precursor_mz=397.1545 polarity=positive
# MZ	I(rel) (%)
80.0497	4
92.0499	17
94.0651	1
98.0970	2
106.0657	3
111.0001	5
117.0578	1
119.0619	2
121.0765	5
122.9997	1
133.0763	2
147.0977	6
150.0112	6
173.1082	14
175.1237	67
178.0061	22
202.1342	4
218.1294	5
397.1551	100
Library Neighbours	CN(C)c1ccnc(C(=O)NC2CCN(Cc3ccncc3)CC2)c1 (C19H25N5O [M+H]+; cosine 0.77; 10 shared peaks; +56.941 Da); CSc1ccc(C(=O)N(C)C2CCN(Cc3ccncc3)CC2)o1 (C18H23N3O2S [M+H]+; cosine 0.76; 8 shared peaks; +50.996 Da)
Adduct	[M+H]+
Candidate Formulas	C15H18F2N8O3 (+0.6 ppm), C20H21ClN6O (+1.7 ppm), C14H26Cl2N6O3 (+7.3 ppm); 137 CHNOPSFCl formulas within 10 ppm
Formula	C20H21ClN6O
Fragments	218.1294 C12H16N3O+, 202.1342 C12H16N3+, 175.1237 C11H15N2+, 173.1082 C11H13N2+, 121.0765 C7H9N2+, 111.0001 C6H4Cl+, 92.0499 C6H6N+, 80.0497 C5H6N+
Smiles	O=C(NC1CCN(Cc2ccncc2)CC1)c1cn(-c2cccc(Cl)c2)nn1
Instrument	Bruker timsTOF Pro 2
Collision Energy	stepped 20/40/60 eV
Ccs	204.1
